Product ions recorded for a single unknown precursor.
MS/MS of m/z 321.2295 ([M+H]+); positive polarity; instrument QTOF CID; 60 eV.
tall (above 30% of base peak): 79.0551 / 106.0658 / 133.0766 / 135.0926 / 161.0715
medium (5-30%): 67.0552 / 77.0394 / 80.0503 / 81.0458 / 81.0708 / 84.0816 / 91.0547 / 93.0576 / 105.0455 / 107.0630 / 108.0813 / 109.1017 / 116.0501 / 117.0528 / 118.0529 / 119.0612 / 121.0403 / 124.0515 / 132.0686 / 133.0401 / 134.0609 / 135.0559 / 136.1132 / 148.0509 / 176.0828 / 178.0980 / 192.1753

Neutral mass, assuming [M+H]+: 321.2295 - 1.0073 = 320.2222 Da.
Searched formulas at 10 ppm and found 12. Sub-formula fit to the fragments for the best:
C17H28N4O2 +3.1 ppm, 95%
C12H29ClN8 +5.8 ppm, 41%
C22H28N2 -9.4 ppm, 66%
The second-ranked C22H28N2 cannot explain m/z 161.0715, whereas C17H28N4O2 assigns it as C9H9N2O+.
The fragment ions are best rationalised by C17H28N4O2 (delta +3.1 ppm, RDBE 6).
Formulas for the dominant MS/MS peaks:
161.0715 C9H9N2O+, loss of C8H20N2O
135.0926 C8H11N2+, loss of C9H18N2O2
133.0766 C8H9N2+, loss of C9H20N2O2
106.0658 C7H8N+, loss of C10H21N3O2
79.0551 C6H7+, loss of C11H22N4O2
Structure: CC1CCC(O)(CN2CCCCC2c2[nH]ncc2C(N)=O)CC1 (C17H28N4O2).
